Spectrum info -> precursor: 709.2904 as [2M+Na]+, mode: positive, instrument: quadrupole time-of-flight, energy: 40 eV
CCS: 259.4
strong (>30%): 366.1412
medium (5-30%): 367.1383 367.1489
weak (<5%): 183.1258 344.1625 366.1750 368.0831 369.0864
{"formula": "C16H20F3N3O2"}
